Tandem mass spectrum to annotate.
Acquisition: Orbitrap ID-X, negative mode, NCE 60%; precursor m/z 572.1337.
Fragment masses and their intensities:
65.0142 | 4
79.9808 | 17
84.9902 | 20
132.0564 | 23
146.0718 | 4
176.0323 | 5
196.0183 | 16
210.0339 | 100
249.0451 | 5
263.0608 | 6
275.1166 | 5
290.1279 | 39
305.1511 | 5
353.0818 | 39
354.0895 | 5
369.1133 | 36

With [M-H]- as the ion type, we get M = 572.1337 + 1.0073 = 573.1410.
Of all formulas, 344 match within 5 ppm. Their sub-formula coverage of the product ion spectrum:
C18H31N5O12S2 -0.2 ppm, 94%
C21H28ClN7O8S +0.2 ppm, 94%
C14H27F4N9O7S2 -0.2 ppm, 97%
C26H26F2N5O4PS -0.2 ppm, 100%
C25H22F3N7O4S +0.6 ppm, 100%
Equal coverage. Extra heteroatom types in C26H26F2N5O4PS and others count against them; C25H22F3N7O4S stands (+0.6 ppm, RDBE 17).
Major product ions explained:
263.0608 C11H11N4O2S-, loss of C14H10F3N3O2
249.0451 C10H9N4O2S-, loss of C15H12F3N3O2
146.0718 C8H8N3-, loss of C17H13F3N4O4S
132.0564 C7H6N3-, loss of C18H15F3N4O4S
84.9902 CF3O-, loss of C24H21N7O3S
79.9808 H2NO2S-, loss of C25H19F3N6O2
Proposed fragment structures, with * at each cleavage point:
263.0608 *N(C)c1ccnc(Nc2cccc(S(*)(=O)=O)c2)n1
249.0451 *c1ccnc(Nc2cccc(S(N)(=O)=O)c2)n1
84.9902 *OC(F)(F)F
79.9808 *S(N)(=O)=O
Confirmed: CN(c1ccc(NC(=O)Nc2ccc(OC(F)(F)F)cc2)cc1)c1ccnc(Nc2cccc(S(N)(=O)=O)c2)n1 (C25H22F3N7O4S).
Which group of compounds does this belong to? Organic nitrogen compounds > Organonitrogen compounds > Amines
